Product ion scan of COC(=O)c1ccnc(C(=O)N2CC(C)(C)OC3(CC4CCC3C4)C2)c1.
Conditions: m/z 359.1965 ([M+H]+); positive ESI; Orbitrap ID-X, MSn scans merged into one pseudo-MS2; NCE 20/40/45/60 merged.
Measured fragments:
- s (>30%): 106.029 [C6H4NO+]; 359.196 [C20H27N2O4+]
- m (5-30%): 51.023 [C4H3+]; 55.054 [C4H7+]; 67.054 [C5H7+]; 78.034 [C5H4N+]; 79.054 [C6H7+]; 90.034 [C6H4N+]; 105.045 [C6H5N2+]; 107.086 [C8H11+]; 125.096 [C8H13O+]; 164.034 [C8H6NO3+]; 189.102 [C11H13N2O+]; 233.129 [C13H17N2O2+]; 299.176 [C18H23N2O2+]; 317.186 [C18H25N2O3+]; 341.185 [C20H25N2O3+]
- w (<5%): 84.081 [C5H10N+]; 108.044 [C6H6NO+]; 217.097 [C12H13N2O2+]
